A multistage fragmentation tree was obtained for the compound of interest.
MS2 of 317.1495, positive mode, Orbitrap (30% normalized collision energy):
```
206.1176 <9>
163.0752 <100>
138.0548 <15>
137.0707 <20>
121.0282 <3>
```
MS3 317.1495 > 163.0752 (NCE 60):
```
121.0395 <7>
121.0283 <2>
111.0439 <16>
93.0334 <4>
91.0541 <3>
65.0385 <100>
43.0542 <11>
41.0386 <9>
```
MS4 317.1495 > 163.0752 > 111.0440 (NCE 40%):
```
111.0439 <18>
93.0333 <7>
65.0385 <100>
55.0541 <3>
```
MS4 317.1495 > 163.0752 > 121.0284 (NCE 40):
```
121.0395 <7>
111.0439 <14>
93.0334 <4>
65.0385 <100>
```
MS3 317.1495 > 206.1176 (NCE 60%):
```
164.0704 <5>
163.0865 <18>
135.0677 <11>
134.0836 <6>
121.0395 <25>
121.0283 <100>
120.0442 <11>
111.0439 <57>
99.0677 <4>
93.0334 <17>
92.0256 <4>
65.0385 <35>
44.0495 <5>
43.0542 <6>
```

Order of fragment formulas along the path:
C17H21N2O4+ -(C7H10N2O2)-> C10H11O2+ -(C4H4)-> C6H7O2+
C17H21N2O4+ -(C7H10N2O2)-> C10H11O2+ -(C3H6)-> C7H5O2+
C17H21N2O4+ -(C5H5NO2)-> C12H16NO2+
Precursor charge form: [M+H]+. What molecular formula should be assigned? C17H20N2O4. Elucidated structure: CCCOc1cccc(C(=O)NCCNC(=O)c2ccco2)c1.
